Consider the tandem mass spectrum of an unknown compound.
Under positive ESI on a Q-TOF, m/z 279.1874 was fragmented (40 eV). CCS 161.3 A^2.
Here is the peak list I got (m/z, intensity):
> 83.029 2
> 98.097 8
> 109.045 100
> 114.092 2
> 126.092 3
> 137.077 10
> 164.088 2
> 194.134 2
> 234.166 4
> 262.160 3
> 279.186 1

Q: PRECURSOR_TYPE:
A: [M+H]+
Q: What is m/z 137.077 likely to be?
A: C9H10F+
Q: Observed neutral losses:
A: H3N (ammonia) to 262.160, CH3NO (formamide (or NH3 + CO)) to 234.166
Q: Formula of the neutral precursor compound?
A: C16H23FN2O
Q: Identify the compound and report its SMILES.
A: CC(CN1CC(C(N)=O)CCC1C)c1ccc(F)cc1
